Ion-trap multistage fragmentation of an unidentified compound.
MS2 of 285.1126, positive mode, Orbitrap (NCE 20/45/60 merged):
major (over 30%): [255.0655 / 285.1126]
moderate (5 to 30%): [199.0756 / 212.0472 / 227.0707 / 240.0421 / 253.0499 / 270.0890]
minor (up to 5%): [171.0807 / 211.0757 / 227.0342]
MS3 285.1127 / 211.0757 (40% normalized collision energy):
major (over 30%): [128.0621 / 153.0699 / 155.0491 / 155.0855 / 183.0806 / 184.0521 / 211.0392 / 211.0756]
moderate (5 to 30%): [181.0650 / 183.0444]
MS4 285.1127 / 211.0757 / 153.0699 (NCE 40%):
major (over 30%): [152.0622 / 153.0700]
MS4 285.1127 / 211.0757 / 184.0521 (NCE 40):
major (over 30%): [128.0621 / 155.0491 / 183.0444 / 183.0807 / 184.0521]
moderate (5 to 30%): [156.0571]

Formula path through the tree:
C17H17O4+, minus C3H6O2 gives C14H11O2+, minus C2H2O2 gives C12H9+
C17H17O4+, minus C3H6O2 gives C14H11O2+, minus C2H3 gives C12H8O2+
1. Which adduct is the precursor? [M+H]+
2. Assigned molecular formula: C17H16O4
3. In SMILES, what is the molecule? C=CC(C)(C)c1c2ccoc2c(OC)c2oc(=O)ccc12
4. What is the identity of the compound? Benahorin
5. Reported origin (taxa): Ruta pinnata
